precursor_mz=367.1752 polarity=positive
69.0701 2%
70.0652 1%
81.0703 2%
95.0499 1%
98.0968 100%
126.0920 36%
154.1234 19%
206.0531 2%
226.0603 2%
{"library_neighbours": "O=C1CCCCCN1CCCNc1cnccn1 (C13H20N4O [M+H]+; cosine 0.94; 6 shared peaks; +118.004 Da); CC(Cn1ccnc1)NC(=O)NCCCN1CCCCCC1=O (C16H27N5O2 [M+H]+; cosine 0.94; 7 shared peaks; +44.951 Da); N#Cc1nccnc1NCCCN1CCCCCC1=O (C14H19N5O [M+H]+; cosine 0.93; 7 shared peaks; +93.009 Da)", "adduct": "[M+H]+", "neutral_mass": "366.1667", "formula": "C18H21F3N4O", "fragments": "154.1234 C9H16NO+, 126.0920 C7H12NO+, 98.0968 C6H12N+", "groups": "lactam, benzene ring, pyrimidine, trifluoromethyl", "smiles": "c1(NCCCN2CCCCCC2=O)nc(C(F)(F)F)nc2ccccc12", "instrument": "Bruker timsTOF Pro 2", "collision_energy": "60 eV", "ccs": "184.0"}
